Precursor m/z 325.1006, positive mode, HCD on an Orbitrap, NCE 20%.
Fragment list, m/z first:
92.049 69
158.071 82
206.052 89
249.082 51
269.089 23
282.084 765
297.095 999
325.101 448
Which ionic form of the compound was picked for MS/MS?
[M+H]+
Which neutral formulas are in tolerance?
C16H10F2N6 (-0.5 ppm), C16H18FO4P (+2.0 ppm), C15H14F2N2O4 (+3.6 ppm); 38 CHNOPSFCl formulas within 5 ppm
Molecular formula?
C16H10F2N6
Formula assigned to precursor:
C16H11F2N6+
Can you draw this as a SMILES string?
Fc1cc(F)cc(-c2[nH]ncc2-c2nnnn2-c2ccccc2)c1
